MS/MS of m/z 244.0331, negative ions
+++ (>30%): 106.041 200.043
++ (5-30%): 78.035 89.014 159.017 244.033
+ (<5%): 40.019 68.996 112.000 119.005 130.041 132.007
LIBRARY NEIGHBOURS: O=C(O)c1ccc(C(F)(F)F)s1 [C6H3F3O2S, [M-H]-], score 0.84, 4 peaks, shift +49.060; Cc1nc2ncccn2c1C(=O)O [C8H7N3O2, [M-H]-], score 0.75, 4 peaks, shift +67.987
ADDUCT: [M-H]-
CANDIDATE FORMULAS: C7H17ClNO2PS (-1.0 ppm), C8H17Cl2NOS (-1.7 ppm), C9H6F3N3O2 (-3.4 ppm); 9 CHNOPSFCl formulas within 5 ppm
FORMULA: C9H6F3N3O2
NEUTRAL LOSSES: CO2 (carbon dioxide) to 200.043
RDBE: 7
GROUPS: carboxylic acid, pyrazole, pyrimidine, trifluoromethyl
SMILES: O=C(O)c1cc(C(F)(F)F)n2nc(C)cc2n1
INSTRUMENT: Orbitrap ID-X
COLLISION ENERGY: NCE 15/20/60 merged
